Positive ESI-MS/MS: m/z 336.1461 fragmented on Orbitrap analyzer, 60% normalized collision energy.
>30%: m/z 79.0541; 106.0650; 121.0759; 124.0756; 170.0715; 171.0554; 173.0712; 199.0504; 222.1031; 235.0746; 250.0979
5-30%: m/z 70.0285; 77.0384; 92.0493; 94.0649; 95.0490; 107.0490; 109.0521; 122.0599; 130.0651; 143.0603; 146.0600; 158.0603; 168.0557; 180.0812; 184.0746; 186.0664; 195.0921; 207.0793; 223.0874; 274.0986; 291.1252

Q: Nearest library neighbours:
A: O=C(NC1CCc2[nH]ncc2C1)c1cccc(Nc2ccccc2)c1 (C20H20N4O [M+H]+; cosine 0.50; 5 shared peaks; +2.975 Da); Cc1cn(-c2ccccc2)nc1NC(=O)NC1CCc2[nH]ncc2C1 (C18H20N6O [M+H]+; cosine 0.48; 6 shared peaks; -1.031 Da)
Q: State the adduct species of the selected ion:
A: [M+H]+
Q: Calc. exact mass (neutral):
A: 335.1382
Q: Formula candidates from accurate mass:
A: C12H23Cl2N7 (-1.1 ppm), C18H17N5O2 (+1.8 ppm), C16H22N3O3P (-3.1 ppm), C17H22ClN3O2 (-3.7 ppm); 26 CHNOPSFCl formulas within 5 ppm
Q: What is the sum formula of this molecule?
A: C18H17N5O2
Q: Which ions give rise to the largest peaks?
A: 171.0554 C10H7N2O+, 170.0715 C10H8N3+, 124.0756 C7H10NO+, 106.0650 C7H8N+, 79.0541 C6H7+
Q: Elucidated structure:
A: Cc1ccc(O)cc1Nc1ccnc(Nc2cccc(C(N)=O)c2)n1
Q: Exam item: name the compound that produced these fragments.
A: Lck inhibitor 2
